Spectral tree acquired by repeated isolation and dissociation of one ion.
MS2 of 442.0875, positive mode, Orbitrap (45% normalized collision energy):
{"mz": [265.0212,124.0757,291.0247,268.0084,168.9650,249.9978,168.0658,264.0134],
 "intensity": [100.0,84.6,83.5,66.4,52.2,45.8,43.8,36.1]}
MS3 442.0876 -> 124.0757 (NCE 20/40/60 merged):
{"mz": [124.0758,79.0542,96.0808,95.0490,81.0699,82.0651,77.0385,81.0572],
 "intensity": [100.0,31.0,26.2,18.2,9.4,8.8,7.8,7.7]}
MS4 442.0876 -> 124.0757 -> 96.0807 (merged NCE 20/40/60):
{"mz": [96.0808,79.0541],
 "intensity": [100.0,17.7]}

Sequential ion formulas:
C20H21BrN5O2+ -(C13H11BrN4O)-> C7H10NO+ -(CO)-> C6H10N+
Adduct	[M+H]+
Formula	C20H20BrN5O2
Smiles	O=C(c1noc2c1CCCC2)N1CCn2c(Cc3cccc(Br)c3)nnc2C1
